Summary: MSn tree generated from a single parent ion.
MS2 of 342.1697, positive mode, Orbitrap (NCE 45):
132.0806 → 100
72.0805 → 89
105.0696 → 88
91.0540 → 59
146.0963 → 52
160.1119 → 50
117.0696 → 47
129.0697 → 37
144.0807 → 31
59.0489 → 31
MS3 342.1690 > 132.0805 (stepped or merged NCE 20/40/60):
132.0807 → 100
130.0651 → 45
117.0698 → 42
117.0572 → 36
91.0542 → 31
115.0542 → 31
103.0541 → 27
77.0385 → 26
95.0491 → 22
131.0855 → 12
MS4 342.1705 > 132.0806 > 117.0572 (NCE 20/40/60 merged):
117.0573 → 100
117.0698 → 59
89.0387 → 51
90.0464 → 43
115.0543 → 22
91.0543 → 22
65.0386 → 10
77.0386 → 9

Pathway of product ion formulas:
C20H24NO4+ -(C11H14O4)-> C9H10N+ -(CH3)-> C8H7N+
1. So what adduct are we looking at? [M+H]+
2. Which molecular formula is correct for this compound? C20H23NO4
3. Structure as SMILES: CC1CN(CCOc2cccc(C(=O)O)c2)CC(c2ccccc2)O1
